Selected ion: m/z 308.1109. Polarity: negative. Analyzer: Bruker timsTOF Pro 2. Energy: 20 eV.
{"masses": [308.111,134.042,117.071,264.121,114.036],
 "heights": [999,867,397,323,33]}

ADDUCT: [M-H]-
CANDIDATE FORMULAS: C16H17F2NO3 (+1.7 ppm), C19H19NOS (-1.8 ppm), C11H18ClF2N5O (+4.5 ppm), C19H16FNO2 (+5.4 ppm), C12H24NO4PS (+5.9 ppm); 33 CHNOPSFCl formulas within 10 ppm
FORMULA: C16H17F2NO3
FRAGMENTS: 264.121 C15H16F2NO-; 134.042 C5H6F2NO-; 117.071 C9H9-
SMILES: O=C(O)C1CN(C(=O)C2(C(F)F)CC2)CC1c1ccccc1
